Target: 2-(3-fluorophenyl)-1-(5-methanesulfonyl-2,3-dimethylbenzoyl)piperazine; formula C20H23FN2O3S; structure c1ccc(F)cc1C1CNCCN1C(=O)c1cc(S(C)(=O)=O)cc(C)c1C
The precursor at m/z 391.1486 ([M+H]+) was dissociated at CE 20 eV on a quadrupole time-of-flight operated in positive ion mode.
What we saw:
391.149[999] = C20H24FN2O3S+ / 374.124[105] = C20H21FNO3S+ / 373.139[33] = C20H22FN2O2S+ / 348.107[35] = C18H19FNO3S+ / 254.085[843] = C12H16NO3S+ / 211.043[558] = C10H11O3S+ / 164.088[28] = C10H11FN+
